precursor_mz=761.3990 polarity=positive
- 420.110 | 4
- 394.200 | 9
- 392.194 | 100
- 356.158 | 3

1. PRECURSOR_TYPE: [2M+Na]+
2. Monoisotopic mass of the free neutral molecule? 369.2052
3. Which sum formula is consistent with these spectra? C21H27N3O3
4. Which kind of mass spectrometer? Bruker timsTOF Pro 2
5. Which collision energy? 40 eV
6. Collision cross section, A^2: 266.4
